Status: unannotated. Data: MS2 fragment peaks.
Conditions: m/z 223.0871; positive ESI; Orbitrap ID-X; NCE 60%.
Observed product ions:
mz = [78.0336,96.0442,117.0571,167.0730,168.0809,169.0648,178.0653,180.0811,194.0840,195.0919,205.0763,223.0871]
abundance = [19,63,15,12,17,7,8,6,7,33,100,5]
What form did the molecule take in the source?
[M+H]+
Which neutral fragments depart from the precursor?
H2O (water) to 205.0763; CO (carbon monoxide) to 195.0919; CHNO (isocyanic acid) to 180.0811; CH3NO (formamide (or NH3 + CO)) to 178.0653
What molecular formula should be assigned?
C14H10N2O
Which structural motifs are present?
lactam; benzene ring; pyridine
SMILES:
O=C1Nc2ccccc2C1=Cc1ccccn1
